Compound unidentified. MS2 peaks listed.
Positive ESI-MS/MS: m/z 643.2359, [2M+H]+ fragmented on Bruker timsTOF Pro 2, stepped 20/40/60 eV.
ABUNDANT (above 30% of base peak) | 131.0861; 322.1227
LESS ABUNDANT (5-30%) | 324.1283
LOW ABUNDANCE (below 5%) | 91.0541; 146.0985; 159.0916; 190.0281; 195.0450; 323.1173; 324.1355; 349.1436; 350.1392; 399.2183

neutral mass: 321.1147
diagnostic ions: 91.0541 = benzyl/tropylium
formula: C15H19N3O3S
rdbe: 8
smiles: CCCc1nnc(NS(=O)(=O)c2cccc3c2CCCC3)o1
